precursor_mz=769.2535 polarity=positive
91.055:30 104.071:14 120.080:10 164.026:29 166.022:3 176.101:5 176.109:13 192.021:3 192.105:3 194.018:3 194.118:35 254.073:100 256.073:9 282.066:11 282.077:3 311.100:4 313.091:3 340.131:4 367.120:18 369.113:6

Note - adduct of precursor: [2M+H]+. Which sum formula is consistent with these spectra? C21H21ClN2O3. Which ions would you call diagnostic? 91.055 = benzyl/tropylium. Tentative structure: c12cc(Cl)ccc1c(CC(=O)N(Cc1ccccc1)CC(C)C(=O)O)c[nH]2. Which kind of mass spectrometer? Bruker timsTOF Pro 2. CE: 60 eV. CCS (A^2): 271.6.
